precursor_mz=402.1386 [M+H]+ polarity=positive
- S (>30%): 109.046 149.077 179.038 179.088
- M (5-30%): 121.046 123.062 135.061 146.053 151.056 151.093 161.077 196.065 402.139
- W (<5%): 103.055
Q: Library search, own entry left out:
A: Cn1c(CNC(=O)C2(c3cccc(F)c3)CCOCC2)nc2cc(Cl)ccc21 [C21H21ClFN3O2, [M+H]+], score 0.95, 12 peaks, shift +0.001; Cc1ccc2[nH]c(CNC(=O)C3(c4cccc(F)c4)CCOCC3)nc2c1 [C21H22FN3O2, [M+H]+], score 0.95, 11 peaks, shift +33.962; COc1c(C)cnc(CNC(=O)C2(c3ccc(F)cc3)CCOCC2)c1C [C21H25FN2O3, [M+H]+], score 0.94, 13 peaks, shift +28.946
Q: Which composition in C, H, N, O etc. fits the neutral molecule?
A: C21H21ClFN3O2
Q: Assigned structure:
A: Cn1c(CNC(=O)C2(c3ccc(F)cc3)CCOCC2)nc2cc(Cl)ccc21
Q: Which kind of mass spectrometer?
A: Bruker timsTOF Pro 2
Q: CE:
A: 40 eV
Q: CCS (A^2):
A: 194.8
